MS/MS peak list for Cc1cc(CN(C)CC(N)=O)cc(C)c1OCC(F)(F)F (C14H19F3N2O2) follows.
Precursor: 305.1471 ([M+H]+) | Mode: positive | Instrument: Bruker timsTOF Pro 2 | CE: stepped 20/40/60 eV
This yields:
minor [<5%]: m/z 105.070
intermediate [5-30%]: m/z 91.055 106.078 134.073
dominant [>30%]: m/z 217.084
CCS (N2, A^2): 170.7
